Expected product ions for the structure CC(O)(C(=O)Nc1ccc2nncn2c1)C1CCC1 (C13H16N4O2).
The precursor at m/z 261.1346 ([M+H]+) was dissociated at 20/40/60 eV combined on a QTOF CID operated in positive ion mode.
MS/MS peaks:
79.0297 5
106.0406 12
107.0245 12
108.0562 3
134.0355 19
135.0669 3 C6H7N4+
161.0463 100 C7H5N4O+
243.1247 3 C13H15N4O+
261.1354 22 C13H17N4O2+
